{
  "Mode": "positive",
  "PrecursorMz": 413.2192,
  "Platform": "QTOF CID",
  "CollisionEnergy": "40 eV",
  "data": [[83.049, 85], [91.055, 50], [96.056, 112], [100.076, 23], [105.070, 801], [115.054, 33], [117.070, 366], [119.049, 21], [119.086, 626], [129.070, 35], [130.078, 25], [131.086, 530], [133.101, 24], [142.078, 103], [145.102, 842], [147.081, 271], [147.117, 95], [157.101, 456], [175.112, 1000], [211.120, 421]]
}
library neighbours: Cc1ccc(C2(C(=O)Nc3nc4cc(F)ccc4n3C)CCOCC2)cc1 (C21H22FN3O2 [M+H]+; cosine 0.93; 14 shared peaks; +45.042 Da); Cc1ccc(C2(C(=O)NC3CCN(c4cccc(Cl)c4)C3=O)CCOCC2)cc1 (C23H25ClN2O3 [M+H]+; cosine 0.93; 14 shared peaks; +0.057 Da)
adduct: [M+H]+
neutral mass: 412.2111
candidate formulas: C15H34ClN6O3P (+0.2 ppm), C22H28N4O4 (+2.1 ppm), C18H32F3N2O3P (+4.0 ppm); 91 CHNOPSFCl formulas within 10 ppm
formula: C22H28N4O4
fragments: 175.112 C12H15O+; 145.102 C11H13+; 105.070 C8H9+
smiles: Cc1ccc(C2(C(=O)Nc3ccn(CC(=O)N4CCOCC4)n3)CCOCC2)cc1
